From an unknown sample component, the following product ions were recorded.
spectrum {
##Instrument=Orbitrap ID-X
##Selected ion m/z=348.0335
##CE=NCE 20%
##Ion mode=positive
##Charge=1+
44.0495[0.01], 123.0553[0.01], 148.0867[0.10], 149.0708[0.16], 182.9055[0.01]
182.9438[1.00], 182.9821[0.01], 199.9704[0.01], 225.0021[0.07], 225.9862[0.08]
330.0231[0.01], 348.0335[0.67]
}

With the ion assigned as [M+H]+, the free molecule has mass 348.0335 - 1.0073 = 347.0262.
The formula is C15H14BrN3O2 (-2.1 ppm, RDBE 10).
My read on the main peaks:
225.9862 C9H9BrNO+, loss of C6H6N2O
225.0021 C9H10BrN2+, loss of C6H5NO2
182.9438 C7H4BrO+, loss of C8H11N3O
149.0708 C8H9N2O+, loss of C7H6BrNO
148.0867 C8H10N3+, loss of C7H5BrO2
Answer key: N-{2-[(2-bromobenzoyl)amino]ethyl}isonicotinamide (C15H14BrN3O2); SMILES O=C(NCCNC(=O)c1ccccc1Br)c1ccncc1
